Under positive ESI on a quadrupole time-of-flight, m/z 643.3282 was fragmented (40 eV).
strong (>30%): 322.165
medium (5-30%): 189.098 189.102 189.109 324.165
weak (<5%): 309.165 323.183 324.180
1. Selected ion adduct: [2M+H]+
2. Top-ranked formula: C18H19N5O
3. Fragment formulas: 322.165 C18H20N5O+, 189.102 C11H13N2O+
4. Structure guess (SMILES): Cc1ccnc(NCC2CC(=O)N(C)C2c2ccncc2)c1C#N
